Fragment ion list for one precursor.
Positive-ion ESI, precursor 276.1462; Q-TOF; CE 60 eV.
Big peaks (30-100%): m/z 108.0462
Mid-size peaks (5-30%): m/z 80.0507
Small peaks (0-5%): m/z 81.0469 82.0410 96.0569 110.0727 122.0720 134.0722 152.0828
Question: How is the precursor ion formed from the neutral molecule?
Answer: [M+H]+
Question: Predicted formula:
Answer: C13H17N5O2
Question: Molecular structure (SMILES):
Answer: Cc1[nH]ccc1C(=O)NCC1CCC(c2ncn[nH]2)O1
